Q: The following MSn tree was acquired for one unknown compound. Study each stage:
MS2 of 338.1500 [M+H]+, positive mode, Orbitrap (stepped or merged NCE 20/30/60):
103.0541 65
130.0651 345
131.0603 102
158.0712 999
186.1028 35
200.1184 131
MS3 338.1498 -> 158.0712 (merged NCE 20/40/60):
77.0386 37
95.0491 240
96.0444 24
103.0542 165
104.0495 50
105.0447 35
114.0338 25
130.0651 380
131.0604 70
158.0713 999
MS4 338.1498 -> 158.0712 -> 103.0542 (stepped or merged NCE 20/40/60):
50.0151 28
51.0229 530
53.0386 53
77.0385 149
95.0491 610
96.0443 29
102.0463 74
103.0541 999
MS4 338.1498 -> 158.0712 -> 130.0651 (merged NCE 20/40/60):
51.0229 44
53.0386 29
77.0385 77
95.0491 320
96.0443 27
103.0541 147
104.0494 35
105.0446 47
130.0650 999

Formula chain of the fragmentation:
C19H20N3O3+ -(C10H12O3)-> C9H8N3+ -(CHN3)-> C8H7+
C19H20N3O3+ -(C10H12O3)-> C9H8N3+ -(N2)-> C9H8N+
Which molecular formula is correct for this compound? C19H19N3O3
Superclass/class: Organic oxygen compounds > Organooxygen compounds > Carbonyl compounds
Enter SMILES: c1(OCc2cccnc2-c2ccnn2C(C)C)cccc(O)c1C=O
What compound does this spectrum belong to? Voxelotor
